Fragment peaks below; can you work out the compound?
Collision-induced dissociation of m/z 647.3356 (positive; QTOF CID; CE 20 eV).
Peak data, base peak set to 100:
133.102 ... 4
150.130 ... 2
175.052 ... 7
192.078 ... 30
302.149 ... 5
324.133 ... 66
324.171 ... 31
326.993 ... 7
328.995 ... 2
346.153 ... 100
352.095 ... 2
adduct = [2M+H]+
formula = C19H21N3O2
smiles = CCCC(NC(=O)Cn1ccc(C)c(C#N)c1=O)c1ccccc1
